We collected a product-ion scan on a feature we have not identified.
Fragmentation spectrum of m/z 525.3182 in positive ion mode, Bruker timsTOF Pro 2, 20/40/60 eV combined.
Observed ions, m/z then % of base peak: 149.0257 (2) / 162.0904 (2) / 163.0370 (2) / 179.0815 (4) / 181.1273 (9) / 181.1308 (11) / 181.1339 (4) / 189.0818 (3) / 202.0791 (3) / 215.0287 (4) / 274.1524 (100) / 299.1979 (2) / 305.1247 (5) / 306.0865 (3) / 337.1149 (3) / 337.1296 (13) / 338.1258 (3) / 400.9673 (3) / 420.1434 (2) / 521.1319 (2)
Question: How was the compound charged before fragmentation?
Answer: [2M+Na]+
Question: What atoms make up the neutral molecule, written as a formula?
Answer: C13H21N3O2
Question: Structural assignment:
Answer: c1ccc(C(=O)N(CC)CC(=O)NC(C)(C)C)[nH]1
Question: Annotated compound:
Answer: N-tert-butyl-2-[N-ethyl-1-(1H-pyrrol-2-yl)formamido]acetamide
